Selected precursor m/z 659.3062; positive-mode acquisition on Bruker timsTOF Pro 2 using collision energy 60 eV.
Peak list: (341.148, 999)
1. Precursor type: [2M+Na]+
2. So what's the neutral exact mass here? 318.1580
3. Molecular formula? C17H22N2O4
4. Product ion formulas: 341.148 C17H22N2NaO4+
